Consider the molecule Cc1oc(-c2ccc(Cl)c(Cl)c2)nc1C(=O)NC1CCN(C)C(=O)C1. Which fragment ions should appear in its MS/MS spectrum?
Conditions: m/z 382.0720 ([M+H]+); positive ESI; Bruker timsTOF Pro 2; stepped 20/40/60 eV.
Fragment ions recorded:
above 30% of base peak | 112.076 [C6H10NO+]
5-30% | 183.973 [C8H4Cl2N+], 253.978 [C11H6Cl2NO2+], 382.073 [C17H18Cl2N3O3+]
below 5% | 271.004 [C11H9Cl2N2O2+]
Collision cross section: 196.7
